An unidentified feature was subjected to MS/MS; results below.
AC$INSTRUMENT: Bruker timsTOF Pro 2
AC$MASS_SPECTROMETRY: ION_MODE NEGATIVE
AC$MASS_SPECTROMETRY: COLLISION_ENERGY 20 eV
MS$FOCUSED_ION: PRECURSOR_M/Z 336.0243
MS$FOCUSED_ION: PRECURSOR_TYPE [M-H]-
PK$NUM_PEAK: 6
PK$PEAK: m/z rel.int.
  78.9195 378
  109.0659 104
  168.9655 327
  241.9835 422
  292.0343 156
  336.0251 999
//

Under [M-H]-, neutral M equals 336.0243 + 1.0073 = 337.0316 Da.
Elemental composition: C15H16BrNO3, +0.7 ppm, RDBE 8.
Proposed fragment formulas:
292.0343 C14H15BrNO-, loss of carbon dioxide (CO2)
241.9835 C9H9BrNO2-, loss of C6H6O
168.9655 C7H6Br-, loss of C8H9NO3
109.0659 C7H9O-, loss of C8H6BrNO2
78.9195 Br-, loss of C15H15NO3; bromide
Bond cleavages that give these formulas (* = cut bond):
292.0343 *CN(Cc1cccc(Br)c1)C(=O)C1CC=CC1
241.9835 *N(CC(=O)O)Cc1cccc(Br)c1
168.9655 *Cc1cccc(Br)c1
Candidate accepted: O=C(O)CN(Cc1cccc(Br)c1)C(=O)C1CC=CC1, C15H16BrNO3.
